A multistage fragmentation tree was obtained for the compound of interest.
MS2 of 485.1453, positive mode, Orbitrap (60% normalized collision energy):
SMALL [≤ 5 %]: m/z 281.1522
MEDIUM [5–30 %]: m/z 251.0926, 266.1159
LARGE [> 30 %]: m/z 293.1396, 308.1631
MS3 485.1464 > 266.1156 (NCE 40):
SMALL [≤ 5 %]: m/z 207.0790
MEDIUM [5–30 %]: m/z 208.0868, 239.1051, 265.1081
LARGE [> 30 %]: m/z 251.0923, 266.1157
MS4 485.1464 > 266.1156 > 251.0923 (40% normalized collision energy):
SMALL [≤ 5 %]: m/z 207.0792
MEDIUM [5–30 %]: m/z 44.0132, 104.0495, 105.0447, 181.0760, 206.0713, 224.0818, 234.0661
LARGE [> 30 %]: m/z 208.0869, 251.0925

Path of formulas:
C24H23F2N4O3S+ -(C9H9F2O2S)-> C15H14N4O+ -(CH3)-> C14H11N4O+
ADDUCT: [M+H]+
FORMULA: C24H22F2N4O3S
SMILES: CC(C)NC(=O)c1ccc(-c2nc3cc(NS(=O)(=O)c4cc(F)cc(F)c4)ccc3n2C)cc1
NAME: 4-[5-(3,5-DIFLUOROBENZENESULFONAMIDO)-1-METHYL-1H-1,3-BENZODIAZOL-2-YL]-N-(PROPAN-2-YL)BENZAMIDE
